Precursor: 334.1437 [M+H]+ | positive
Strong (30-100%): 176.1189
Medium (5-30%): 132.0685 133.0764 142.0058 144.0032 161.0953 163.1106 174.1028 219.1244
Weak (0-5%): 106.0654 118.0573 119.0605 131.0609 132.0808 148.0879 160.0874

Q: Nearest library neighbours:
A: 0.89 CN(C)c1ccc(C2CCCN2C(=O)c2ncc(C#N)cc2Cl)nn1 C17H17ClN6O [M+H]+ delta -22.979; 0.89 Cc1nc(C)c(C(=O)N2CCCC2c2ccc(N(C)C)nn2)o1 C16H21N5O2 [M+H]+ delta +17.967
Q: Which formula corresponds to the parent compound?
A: C16H20ClN5O
Q: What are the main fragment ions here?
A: 219.1244 C11H15N4O+; 176.1189 C10H14N3+; 174.1028 C10H12N3+; 160.0874 C9H10N3+; 142.0058 C6H5ClNO+; 133.0764 C8H9N2+; 132.0685 C8H8N2+; 131.0609 C8H7N2+
Q: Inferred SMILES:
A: CN(C)c1ccc(C2CCCN2C(=O)c2cc(Cl)cn2C)nn1
Q: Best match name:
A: 6-[1-(4-chloro-1-methyl-1H-pyrrole-2-carbonyl)pyrrolidin-2-yl]-N,N-dimethylpyridazin-3-amine
Q: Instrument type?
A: Bruker timsTOF Pro 2
Q: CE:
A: 40 eV
Q: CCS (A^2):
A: 181.8
